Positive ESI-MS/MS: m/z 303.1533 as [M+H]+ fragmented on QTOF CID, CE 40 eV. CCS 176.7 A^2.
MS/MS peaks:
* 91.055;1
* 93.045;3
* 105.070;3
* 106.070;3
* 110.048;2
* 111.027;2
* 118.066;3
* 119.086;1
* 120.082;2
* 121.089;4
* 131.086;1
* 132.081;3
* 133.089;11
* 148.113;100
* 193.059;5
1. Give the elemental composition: C17H22N2OS
2. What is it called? 2-[(3,4-dimethylphenyl)amino]-N-[2-(thiophen-2-yl)ethyl]propanamide
3. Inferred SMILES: O=C(NCCc1cccs1)C(C)Nc1ccc(C)c(C)c1
